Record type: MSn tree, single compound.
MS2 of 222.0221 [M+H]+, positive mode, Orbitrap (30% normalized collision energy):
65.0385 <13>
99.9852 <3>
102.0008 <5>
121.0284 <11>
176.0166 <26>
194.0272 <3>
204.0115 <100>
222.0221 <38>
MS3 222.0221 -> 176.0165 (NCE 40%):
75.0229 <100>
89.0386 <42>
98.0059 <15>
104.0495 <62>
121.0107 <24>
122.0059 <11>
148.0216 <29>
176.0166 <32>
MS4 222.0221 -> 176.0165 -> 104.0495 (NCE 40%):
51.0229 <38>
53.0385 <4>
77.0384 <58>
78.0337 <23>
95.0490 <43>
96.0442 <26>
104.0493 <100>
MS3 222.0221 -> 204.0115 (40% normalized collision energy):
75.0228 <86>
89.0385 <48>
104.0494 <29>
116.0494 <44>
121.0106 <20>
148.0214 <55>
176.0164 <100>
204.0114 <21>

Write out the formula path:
C10H8NO3S+ -(CH2O2)-> C9H6NOS+
C10H8NO3S+ -(H2O)-> C10H6NO2S+
- Molecular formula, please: C10H7NO3S
- Predicted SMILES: O=C(O)c1cccc(Oc2nccs2)c1
